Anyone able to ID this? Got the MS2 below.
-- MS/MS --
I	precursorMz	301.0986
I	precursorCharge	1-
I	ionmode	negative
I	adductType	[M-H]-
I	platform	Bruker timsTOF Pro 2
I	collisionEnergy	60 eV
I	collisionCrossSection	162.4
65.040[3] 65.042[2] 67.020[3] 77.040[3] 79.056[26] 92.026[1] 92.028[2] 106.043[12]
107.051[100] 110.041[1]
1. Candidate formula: C16H15FN2O3
2. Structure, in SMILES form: c1(O)cccc(CC(=O)Nc2ccc(F)c(C(=O)NC)c2)c1
